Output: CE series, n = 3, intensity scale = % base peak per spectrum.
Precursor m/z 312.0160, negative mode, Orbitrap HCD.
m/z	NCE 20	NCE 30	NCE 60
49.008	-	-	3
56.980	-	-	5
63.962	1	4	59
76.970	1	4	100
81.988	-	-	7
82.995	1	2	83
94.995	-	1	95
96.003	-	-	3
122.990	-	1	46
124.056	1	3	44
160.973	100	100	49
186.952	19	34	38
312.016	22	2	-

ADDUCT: [M-H]-
FRAGMENTS: 186.952 C6H3O3S2-; 124.056 C7H7FN-; 82.995 C4H3S-; 76.970 CHO2S-; 63.962 O2S-
FORMULA: C13H12FNO3S2
SMILES: Cc1ccc(F)cc1NC(=O)CS(=O)(=O)c1cccs1
